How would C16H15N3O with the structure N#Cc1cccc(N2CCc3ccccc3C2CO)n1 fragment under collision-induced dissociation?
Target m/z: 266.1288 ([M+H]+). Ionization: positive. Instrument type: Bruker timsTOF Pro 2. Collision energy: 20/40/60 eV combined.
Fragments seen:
91.055 (59), 115.055 (24), 117.071 (44), 119.086 (90), 120.056 (28), 127.055 (36), 128.063 (88), 129.070 (100), 147.081 (22), 248.119 (100), 266.129 (79)
Ion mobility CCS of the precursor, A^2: 161.2
